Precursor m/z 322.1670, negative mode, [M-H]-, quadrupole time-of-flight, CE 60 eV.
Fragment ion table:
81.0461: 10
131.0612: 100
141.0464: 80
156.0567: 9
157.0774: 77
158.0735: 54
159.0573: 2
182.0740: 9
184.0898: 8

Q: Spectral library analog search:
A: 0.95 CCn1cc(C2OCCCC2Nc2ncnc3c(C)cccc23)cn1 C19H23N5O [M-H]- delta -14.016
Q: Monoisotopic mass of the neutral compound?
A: 323.1746
Q: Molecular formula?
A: C18H21N5O
Q: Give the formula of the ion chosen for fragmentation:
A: C18H20N5O-
Q: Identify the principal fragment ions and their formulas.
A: 184.0898 C11H10N3-; 182.0740 C11H8N3-; 158.0735 C9H8N3-; 157.0774 C10H9N2-; 156.0567 C9H6N3-; 141.0464 C9H5N2-; 131.0612 C8H7N2-; 81.0461 C4H5N2-
Q: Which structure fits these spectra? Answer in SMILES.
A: c1(C2OCCCC2Nc2ncnc3c(C)cccc23)cnn(C)c1
